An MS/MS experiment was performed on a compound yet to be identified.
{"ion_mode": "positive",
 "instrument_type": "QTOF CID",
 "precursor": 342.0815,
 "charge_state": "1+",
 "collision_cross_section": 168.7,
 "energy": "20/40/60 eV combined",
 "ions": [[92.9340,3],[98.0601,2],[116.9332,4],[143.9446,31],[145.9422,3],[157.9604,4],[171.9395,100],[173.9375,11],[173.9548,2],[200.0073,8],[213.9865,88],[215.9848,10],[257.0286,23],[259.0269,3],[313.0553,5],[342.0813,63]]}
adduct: [M+H]+
formula: C14H20BrN3O2
smiles: Brc1cc(C(=O)N2CCOC3(CNC3)C2)n(C(C)C)c1
name: 8-[4-bromo-1-(propan-2-yl)-1H-pyrrole-2-carbonyl]-5-oxa-2,8-diazaspiro[3.5]nonane
